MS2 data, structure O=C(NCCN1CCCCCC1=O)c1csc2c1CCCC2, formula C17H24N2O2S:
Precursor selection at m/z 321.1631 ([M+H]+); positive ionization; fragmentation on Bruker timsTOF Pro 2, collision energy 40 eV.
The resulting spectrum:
m/z 208.079 ... 3 = C11H14NOS+, 167.034 ... 5, 165.037 ... 100 = C9H9OS+, 140.107 ... 20 = C8H14NO+, 139.123 ... 13 = C8H15N2+, 137.042 ... 10 = C8H9S+, 103.054 ... 3, 97.012 ... 2 = C5H5S+
Collision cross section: 180.5
